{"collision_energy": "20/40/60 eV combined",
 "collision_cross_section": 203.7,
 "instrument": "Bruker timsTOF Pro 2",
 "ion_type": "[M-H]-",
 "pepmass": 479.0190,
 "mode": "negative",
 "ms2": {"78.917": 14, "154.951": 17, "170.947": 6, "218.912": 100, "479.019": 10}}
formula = C19H18BrFN4O3S
name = 4-(4-bromobenzenesulfonyl)-N-{1-[(3-fluorophenyl)methyl]-1H-1,2,4-triazol-3-yl}butanamide
smiles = O=C(CCCS(=O)(=O)c1ccc(Br)cc1)Nc1ncn(Cc2cccc(F)c2)n1
